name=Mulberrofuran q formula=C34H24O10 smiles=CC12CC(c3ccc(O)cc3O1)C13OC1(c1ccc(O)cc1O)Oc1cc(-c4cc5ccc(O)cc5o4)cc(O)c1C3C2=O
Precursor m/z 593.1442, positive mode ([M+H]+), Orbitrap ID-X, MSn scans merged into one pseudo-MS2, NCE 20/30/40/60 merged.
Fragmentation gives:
BIG PEAKS: 161.0597 [C10H9O2+]. MID-SIZE PEAKS: 77.0385 [C6H5+]	79.0542 [C6H7+]	81.0334 [C5H5O+]	103.0542 [C8H7+]	105.0698 [C8H9+]	115.0542 [C9H7+]	137.0233 [C7H5O3+]	213.0547 [C13H9O3+]	229.0497 [C13H9O4+]	255.0652 [C15H11O4+]	257.0444 [C14H9O5+]	345.0755 [C21H13O5+]	457.0916 [C26H17O8+]	483.1070 [C28H19O8+]	593.1432 [C34H25O10+].
